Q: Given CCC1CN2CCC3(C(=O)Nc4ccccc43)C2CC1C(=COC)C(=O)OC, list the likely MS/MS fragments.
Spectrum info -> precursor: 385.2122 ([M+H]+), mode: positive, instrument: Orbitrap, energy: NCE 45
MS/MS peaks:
strong (>30%): 160.0758 [C10H10NO+] 241.1337 [C15H17N2O+]
medium (5-30%): 56.0495 [C3H6N+] 70.0651 [C4H8N+] 108.0808 [C7H10N+] 110.0964 [C7H12N+] 111.0441 [C6H7O2+] 158.0602 [C10H8NO+] 187.0868 [C11H11N2O+] 213.1025 [C13H13N2O+] 215.1181 [C13H15N2O+] 267.1495 [C17H19N2O+] 269.1654 [C17H21N2O+] 321.1602 [C20H21N2O2+] 353.1859 [C21H25N2O3+] 385.2124 [C22H29N2O4+]
